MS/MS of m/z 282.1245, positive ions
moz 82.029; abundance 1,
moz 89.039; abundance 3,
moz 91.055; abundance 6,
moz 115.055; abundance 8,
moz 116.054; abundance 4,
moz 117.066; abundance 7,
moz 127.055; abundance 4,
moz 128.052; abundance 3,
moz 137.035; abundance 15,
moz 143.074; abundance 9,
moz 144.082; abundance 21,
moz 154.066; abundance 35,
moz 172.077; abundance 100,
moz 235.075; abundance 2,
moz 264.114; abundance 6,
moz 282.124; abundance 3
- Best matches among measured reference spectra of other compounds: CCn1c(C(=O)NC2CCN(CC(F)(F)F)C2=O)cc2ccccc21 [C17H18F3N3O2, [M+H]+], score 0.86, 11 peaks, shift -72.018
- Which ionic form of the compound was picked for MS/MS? [M+H]+
- Top-ranked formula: C16H15N3O2
- Precursor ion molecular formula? C16H16N3O2+
- For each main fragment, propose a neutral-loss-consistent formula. 172.077 C11H10NO+; 154.066 C11H8N+; 144.082 C10H10N+; 143.074 C10H9N+; 137.035 C6H5N2O2+
- Structure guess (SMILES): CCn1c(C(=O)Nc2cnccc2O)cc2ccccc21
- Instrument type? Bruker timsTOF Pro 2
- CE: stepped 20/40/60 eV
- CCS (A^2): 169.6
